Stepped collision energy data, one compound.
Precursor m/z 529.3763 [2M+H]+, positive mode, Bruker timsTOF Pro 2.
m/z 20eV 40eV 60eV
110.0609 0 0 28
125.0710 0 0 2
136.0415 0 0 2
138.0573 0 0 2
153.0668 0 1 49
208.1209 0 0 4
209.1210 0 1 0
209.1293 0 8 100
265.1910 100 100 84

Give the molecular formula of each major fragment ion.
265.1910 C15H25N2O2+; 153.0668 C7H9N2O2+; 110.0609 C6H8NO+
What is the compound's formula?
C15H24N2O2
Assigned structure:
CCC(C)N(C(=O)c1ccn(C)c(=O)c1)C(C)CC
Chemical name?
N,N-bis(butan-2-yl)-1-methyl-2-oxo-1,2-dihydropyridine-4-carboxamide
